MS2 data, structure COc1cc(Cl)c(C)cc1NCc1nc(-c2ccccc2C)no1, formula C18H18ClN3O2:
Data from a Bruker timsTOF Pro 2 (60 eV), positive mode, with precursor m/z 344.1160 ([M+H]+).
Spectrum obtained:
77.039: 5 C6H5+ | 89.039: 3 C7H5+ | 91.054: 10 C7H7+ | 103.055: 3 C8H7+ | 106.065: 14 C7H8N+ | 116.050: 3 C8H6N+ | 117.057: 4 C8H7N+ | 118.065: 10 C8H8N+ | 120.081: 6 C8H10N+ | 121.089: 6 C8H11N+ | 125.016: 6 C7H6Cl+ | 128.026: 2 C6H7ClN+ | 130.066: 4 C9H8N+ | 131.073: 4 C9H9N+ | 141.010: 4 C7H6ClO+ | 141.034: 7 | 156.022: 3 C7H7ClNO+ | 157.027: 3 | 168.022: 100 C8H7ClNO+
